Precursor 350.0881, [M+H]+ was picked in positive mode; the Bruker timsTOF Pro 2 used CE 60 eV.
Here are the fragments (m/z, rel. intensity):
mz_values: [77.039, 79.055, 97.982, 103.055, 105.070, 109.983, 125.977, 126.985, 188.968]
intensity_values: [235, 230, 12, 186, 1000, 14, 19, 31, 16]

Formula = C17H19NO3S2
Groups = amide, benzene ring, thiophene
Name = N-cyclopropyl-3-methanesulfonyl-N-[(3-methylphenyl)methyl]thiophene-2-carboxamide
Smiles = O=S(C)(=O)c1ccsc1C(=O)N(Cc1cccc(C)c1)C1CC1
